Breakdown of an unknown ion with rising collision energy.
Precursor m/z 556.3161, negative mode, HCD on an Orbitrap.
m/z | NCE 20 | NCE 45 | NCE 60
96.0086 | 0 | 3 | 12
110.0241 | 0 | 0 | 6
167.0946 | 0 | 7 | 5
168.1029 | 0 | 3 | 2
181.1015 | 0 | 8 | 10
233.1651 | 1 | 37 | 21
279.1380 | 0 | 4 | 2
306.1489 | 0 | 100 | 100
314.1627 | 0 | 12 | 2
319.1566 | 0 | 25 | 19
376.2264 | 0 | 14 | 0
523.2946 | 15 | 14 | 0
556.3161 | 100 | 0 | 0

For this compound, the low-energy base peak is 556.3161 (C34H42N3O4-) and the high-energy base peak is 306.1489 (C20H20NO2-).
Ion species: [M-H]-
Formula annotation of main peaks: 523.2946 C34H39N2O3-, 376.2264 C25H30NO2-, 314.1627 C18H22N2O3-, 306.1489 C20H20NO2-, 233.1651 C14H21N2O-, 181.1015 C14H13-, 96.0086 C4H2NO2-
Best-fit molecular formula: C34H43N3O4
Q: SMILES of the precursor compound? Cc1cc(CCCC(CC(=O)NO)C(=O)NC(C(=O)NC(C)c2ccccc2)C(C)(C)C)ccc1-c1ccccc1
